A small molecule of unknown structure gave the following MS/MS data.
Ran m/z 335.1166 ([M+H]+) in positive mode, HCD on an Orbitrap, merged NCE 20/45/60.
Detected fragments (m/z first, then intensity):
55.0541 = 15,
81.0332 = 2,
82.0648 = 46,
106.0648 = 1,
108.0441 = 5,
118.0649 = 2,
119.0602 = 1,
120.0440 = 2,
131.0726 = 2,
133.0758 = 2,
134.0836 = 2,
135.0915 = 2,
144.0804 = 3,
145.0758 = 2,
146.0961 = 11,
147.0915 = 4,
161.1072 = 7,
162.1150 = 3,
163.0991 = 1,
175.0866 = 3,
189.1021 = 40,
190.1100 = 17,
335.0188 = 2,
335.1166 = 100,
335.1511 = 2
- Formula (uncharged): C15H18N4O3S
- Annotation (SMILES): Cn1cc(S(=O)(=O)Nc2ccc(N3CCCCC3=O)cc2)cn1
